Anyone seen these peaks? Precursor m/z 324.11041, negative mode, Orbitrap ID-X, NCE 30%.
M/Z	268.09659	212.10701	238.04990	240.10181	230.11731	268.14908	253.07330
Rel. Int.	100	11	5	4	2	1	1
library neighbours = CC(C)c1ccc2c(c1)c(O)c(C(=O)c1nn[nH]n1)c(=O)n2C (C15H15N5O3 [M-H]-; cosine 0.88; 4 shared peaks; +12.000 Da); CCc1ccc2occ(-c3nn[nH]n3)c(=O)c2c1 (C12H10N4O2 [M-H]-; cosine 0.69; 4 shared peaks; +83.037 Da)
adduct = [M-H]-
candidate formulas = C16H15N5O3 (+0.6 ppm), C12H19F3N3O2P (+3.0 ppm), C10H16N9O2P (+3.8 ppm); 23 CHNOPSFCl formulas within 5 ppm
formula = C16H15N5O3
fragments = 240.10181 C15H14NO2-, 238.04990 C14H8NO3-
groups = ketone, benzene ring, pyridine
smiles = CC1n2c(=O)c(C(=O)c3nn[nH]n3)c(O)c3cccc(c32)C1(C)C
